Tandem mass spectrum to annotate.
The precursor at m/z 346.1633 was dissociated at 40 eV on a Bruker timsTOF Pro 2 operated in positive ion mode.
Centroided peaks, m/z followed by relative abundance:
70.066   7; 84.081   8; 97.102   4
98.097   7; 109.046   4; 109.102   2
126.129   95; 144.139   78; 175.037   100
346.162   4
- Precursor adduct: [M+H]+
- Enter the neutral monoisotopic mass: 345.1552
- Write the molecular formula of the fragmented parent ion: C17H23F3NO3+
- Annotate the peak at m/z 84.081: C5H10N+
- Molecular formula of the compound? C17H22F3NO3
- What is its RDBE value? 6
- List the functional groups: amide; alcohol; benzene ring; pyrrolidine; trifluoromethyl
- Inferred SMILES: CCCC1(CO)CCN(C(=O)Cc2cccc(OC(F)(F)F)c2)C1
- Molecule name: 1-[3-(hydroxymethyl)-3-propylpyrrolidin-1-yl]-2-[3-(trifluoromethoxy)phenyl]ethan-1-one
